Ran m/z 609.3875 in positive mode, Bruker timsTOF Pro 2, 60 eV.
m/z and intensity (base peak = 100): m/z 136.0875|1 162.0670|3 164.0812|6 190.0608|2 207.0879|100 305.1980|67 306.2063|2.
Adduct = [2M+H]+
Formula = C16H24N4O2
Groups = amide, pyrazole
Smiles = CC(C)(NC(=O)c1oc(-c2cnn(C)c2)nc1C)C(C)(C)C
